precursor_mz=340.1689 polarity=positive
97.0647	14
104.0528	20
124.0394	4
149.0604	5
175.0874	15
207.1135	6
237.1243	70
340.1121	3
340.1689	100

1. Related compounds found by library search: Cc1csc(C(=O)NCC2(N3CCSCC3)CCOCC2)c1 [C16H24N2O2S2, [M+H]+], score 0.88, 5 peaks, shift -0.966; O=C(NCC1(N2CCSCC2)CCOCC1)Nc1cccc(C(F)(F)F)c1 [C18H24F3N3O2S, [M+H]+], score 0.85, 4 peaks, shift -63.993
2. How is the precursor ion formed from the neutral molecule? [M+H]+
3. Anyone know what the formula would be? C16H25N3O3S
4. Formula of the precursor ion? C16H26N3O3S+
5. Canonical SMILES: Cc1noc(C)c1C(=O)NCC1(N2CCSCC2)CCOCC1
6. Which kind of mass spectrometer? Orbitrap ID-X
7. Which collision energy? NCE 20
